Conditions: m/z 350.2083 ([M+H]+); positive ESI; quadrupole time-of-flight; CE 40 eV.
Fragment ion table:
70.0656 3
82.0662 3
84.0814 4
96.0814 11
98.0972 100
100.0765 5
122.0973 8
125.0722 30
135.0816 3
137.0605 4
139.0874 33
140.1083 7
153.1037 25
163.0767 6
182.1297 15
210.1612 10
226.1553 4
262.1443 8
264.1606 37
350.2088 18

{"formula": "C18H27N3O4", "smiles": "COc1ccc(OCC(O)CN2CCC(N3CCNC3=O)CC2)cc1"}
